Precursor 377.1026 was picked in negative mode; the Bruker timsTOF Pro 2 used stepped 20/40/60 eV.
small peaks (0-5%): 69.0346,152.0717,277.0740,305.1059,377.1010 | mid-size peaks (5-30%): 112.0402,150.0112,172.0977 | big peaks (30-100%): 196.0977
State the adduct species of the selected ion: [M-H]-. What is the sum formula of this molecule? C17H19ClN4O4. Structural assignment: C(C1CCCO1)N(CCC(=O)O)C(=O)c1cn(-c2ccccc2Cl)nn1.
